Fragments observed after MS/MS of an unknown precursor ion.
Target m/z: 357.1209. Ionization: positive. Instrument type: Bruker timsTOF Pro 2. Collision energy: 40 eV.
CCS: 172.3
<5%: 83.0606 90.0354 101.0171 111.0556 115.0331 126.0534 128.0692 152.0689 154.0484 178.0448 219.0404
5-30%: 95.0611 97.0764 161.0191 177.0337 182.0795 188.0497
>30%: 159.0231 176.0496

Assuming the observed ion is [M+H]+, M is 357.1209 - 1.0073 = 356.1136 Da.
Accurate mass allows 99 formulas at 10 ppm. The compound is C12H19F3N4O3S (+1.8 ppm, 4 rings plus double bonds).
Explaining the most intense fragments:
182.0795 C7H11F3NO+, loss of C5H9N3O2S
177.0337 C5H9N2O3S+, loss of C7H11F3N2
154.0484 C5H7F3NO+, loss of C7H13N3O2S
128.0692 C4H9F3N+, loss of C8H11N3O3S
97.0764 C5H9N2+, loss of C7H11F3N2O3S
Observed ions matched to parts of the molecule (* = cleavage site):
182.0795 *CCC(=O)N(C)CCC(F)(F)F
177.0337 *CN(C)C(=O)CCNS(*)(=O)=O
154.0484 *C(=O)N(C)CCC(F)(F)F
128.0692 *N(C)CCC(F)(F)F
Record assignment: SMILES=Cc1nc(S(=O)(=O)NCCC(=O)N(C)CCC(F)(F)F)cn1C; formula=C12H19F3N4O3S
